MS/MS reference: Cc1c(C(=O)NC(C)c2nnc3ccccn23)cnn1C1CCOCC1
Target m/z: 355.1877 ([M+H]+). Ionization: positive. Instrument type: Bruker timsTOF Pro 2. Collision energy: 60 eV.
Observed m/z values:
> 30 % | 109.040 [C5H5N2O+]; 120.056 [C6H6N3+]
5–30 % | 93.045 [C5H5N2+]; 146.072 [C8H8N3+]; 193.098 [C10H13N2O2+]
≤ 5 % | 66.034 [C4H4N+]; 78.034 [C5H4N+]; 82.029; 163.087 [C9H11N2O+]
Collision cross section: 195.1
